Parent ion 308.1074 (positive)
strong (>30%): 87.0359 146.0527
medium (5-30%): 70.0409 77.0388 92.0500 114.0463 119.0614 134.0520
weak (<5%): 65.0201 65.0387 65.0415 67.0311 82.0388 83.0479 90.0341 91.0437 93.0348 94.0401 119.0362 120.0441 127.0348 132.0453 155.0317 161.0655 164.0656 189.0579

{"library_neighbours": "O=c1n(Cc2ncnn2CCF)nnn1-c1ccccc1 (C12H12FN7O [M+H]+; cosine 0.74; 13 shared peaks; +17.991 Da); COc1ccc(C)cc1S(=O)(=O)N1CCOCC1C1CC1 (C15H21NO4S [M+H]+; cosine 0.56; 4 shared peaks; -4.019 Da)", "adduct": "[M+H]+", "candidate_formulas": "C12H11F2N7O (+2.6 ppm), C14H17F4NS (-5.4 ppm), C8H20Cl2FN5O2 (+7.5 ppm); 49 CHNOPSFCl formulas within 10 ppm", "formula": "C12H11F2N7O", "groups": "benzene ring", "smiles": "c1ccccc1-n1nnn(Cc2ncnn2CC(F)F)c1=O", "name": "1-{[1-(2,2-difluoroethyl)-1H-1,2,4-triazol-5-yl]methyl}-4-phenyl-4,5-dihydro-1H-1,2,3,4-tetrazol-5-one", "instrument": "Bruker timsTOF Pro 2", "collision_energy": "60 eV", "ccs": "167.2"}
